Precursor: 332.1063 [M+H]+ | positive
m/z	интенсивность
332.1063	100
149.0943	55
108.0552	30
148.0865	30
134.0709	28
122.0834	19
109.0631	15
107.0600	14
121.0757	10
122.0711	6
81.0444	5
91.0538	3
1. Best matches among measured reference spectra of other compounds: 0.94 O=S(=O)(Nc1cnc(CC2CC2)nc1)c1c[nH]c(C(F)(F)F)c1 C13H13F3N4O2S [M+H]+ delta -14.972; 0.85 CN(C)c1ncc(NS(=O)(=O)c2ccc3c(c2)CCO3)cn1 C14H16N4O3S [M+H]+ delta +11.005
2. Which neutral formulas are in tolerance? C16H17N3O3S (-0.1 ppm), C14H11F2N7O (-0.9 ppm), C9H17N9OS2 (-2.2 ppm), C11H18ClN7OS (+2.5 ppm); 33 CHNOPSFCl formulas within 5 ppm
3. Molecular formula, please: C16H17N3O3S
4. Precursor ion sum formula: C16H18N3O3S+
5. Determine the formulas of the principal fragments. 149.0943 C8H11N3+; 148.0865 C8H10N3+; 134.0709 C7H8N3+; 122.0834 C7H10N2+; 121.0757 C7H9N2+; 109.0631 C5H7N3+; 108.0552 C5H6N3+; 107.0600 C6H7N2+
6. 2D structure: O=S(=O)(Nc1cnc(CC2CC2)nc1)c1ccc2c(c1)COC2
7. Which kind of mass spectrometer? Orbitrap ID-X
8. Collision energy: merged NCE 15/20/60
